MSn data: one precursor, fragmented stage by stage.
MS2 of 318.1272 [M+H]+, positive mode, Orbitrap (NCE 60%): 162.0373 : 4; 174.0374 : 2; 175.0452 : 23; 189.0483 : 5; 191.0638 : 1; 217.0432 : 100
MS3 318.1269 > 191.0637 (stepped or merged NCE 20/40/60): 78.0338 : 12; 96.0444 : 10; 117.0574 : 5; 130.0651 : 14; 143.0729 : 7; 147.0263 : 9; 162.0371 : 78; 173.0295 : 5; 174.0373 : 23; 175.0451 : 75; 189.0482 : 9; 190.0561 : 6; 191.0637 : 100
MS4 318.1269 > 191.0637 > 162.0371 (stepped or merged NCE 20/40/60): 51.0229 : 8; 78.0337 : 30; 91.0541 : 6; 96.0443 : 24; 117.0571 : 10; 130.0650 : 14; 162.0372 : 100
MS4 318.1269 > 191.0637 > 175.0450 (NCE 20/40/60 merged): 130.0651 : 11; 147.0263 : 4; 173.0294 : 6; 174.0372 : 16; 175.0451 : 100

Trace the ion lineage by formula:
C16H20N3O2S+ -(C6H9NO2)-> C10H11N2S+ -(CH3N)-> C9H8NS+
C16H20N3O2S+ -(C6H9NO2)-> C10H11N2S+ -(H2N)-> C10H9NS+
{"formula": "C16H19N3O2S", "smiles": "n1ccc(CNC(=O)NC2CCOCC2)cc1-c1cccs1"}
